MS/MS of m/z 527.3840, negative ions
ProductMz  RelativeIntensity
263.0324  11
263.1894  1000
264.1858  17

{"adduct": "[2M-H]-", "formula": "C14H24N4O", "fragments": "263.1894 C14H23N4O-", "instrument": "Bruker timsTOF Pro 2", "collision_energy": "20 eV", "ccs": "248.2"}
